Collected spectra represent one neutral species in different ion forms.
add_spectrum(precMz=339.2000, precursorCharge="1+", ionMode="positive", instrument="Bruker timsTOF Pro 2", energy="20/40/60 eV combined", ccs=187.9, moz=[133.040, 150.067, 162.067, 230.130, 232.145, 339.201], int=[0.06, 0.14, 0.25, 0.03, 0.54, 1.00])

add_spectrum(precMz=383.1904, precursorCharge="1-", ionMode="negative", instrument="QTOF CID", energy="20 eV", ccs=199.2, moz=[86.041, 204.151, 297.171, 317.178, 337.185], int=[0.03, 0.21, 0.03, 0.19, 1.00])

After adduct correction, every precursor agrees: 338.1927 from 339.2000 as [M+H]+; 338.1922 from 383.1904 as [M+HCOO]-.
{"formula": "C17H24F2N4O", "fragments": "from the [M+HCOO]- precursor, 337.185 C17H23F2N4O-; 317.178 C17H22FN4O-; 204.151 C12H18N3-", "smiles": "Cc1cc(NC(=O)NC2CC(F)(F)C2)cnc1N1CCCCC1C"}
